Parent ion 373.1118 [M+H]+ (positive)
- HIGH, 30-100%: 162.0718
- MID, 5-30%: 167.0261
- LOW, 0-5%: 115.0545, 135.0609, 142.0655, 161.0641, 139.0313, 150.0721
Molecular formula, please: C20H18ClFN2O2. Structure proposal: O=C(Cc1cc(Cl)cc2c1OCC2)NCCc1c[nH]c2cc(F)ccc12. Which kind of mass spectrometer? Bruker timsTOF Pro 2. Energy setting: 40 eV. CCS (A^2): 177.8.
